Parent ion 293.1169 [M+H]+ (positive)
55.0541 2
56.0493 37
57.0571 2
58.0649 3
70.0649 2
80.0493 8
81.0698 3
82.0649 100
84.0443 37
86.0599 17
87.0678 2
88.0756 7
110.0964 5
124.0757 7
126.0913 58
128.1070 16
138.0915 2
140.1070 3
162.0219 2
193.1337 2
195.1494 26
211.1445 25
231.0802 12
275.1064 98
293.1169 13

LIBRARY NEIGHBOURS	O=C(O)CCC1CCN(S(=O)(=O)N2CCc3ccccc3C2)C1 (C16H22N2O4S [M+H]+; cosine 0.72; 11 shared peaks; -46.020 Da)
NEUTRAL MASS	292.1093
FORMULA	C11H20N2O5S
PRECURSOR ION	C11H21N2O5S+
FRAGMENTS	275.1064 C11H19N2O4S+, 126.0913 C7H12NO+, 82.0649 C5H8N+
NEUTRAL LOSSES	H2O (water) to 275.1064
SMILES	O=C(O)CCC1CCN(S(=O)(=O)N2CCOCC2)C1
INSTRUMENT	Orbitrap ID-X
COLLISION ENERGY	merged NCE 20/30/60
